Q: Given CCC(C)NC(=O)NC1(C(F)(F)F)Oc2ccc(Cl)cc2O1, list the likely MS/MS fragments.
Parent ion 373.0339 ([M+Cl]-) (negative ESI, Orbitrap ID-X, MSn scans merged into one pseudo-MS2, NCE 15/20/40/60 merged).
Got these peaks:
[337.0549, 167] [178.9478, 272] [142.9898, 1000] [107.0135, 71] [51.0237, 40]
